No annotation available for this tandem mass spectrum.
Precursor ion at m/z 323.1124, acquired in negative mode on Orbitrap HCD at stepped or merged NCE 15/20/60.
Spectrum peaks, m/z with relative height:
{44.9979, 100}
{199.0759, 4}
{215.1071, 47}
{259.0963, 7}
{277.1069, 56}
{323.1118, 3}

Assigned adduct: [M+HCOO]-. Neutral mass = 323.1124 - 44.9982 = 278.1142 Da.
Entry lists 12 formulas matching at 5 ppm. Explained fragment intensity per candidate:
C9H19N4O4P -0.7 ppm, 100%
C10H19ClN4O3 -1.3 ppm, 100%
C15H18O5 -4.4 ppm, 100%
C11H14F4N4 -4.5 ppm, 97%
Result: C15H18O5 (-4.4 ppm, RDBE 7). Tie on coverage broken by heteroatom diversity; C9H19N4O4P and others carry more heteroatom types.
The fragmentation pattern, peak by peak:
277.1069 C15H17O5-, loss of formic acid from the adduct (CH2O2)
259.0963 C15H15O4-, loss of CH4O3
215.1071 C14H15O2-, loss of C2H4O5
199.0759 C13H11O2-, loss of C3H8O5
44.9979 CHO2-, loss of C15H18O5
The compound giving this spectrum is 11beta,13-Dihydrolactucin, C15H18O5, SMILES CC1=C2C(=O)C=C(CO)C2C2OC(=O)C(C)C2C(O)C1.
Why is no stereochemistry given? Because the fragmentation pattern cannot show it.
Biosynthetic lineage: Terpenoids / Sesquiterpenoids
